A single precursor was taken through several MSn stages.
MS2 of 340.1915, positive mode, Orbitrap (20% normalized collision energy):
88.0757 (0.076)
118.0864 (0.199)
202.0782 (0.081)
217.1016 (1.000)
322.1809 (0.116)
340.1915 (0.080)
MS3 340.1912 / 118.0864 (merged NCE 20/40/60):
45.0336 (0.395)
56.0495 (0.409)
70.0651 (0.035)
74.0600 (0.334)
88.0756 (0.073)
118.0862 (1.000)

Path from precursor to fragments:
C21H26NO3+, minus C16H14O gives C5H12NO2+
Determine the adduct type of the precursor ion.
[M+H]+
Elemental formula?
C21H25NO3
Resolved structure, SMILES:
c1ccccc1C(O)(CC#CCN(CCO)CCO)c1ccccc1
